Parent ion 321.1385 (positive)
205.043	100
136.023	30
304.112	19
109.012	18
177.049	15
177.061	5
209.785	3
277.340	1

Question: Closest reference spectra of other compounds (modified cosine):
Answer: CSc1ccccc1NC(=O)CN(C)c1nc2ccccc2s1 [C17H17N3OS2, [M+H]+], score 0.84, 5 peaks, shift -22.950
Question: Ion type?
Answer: [M+H]+
Question: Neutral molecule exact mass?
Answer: 320.1307
Question: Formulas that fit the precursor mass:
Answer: C23H16N2 (-0.4 ppm), C15H20N4O2S (+1.6 ppm), C20H17FN2O (-4.0 ppm), C14H25ClN2O2S (-4.1 ppm); 47 CHNOPSFCl formulas within 10 ppm
Question: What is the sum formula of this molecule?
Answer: C15H20N4O2S
Question: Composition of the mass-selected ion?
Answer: C15H21N4O2S+
Question: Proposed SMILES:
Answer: c1(C)nc(-c2cc(C(=O)N(CCC)CC(N)=O)n(C)c2)cs1
Question: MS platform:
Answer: Bruker timsTOF Pro 2
Question: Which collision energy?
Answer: 20/40/60 eV combined
Question: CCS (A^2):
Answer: 168.2
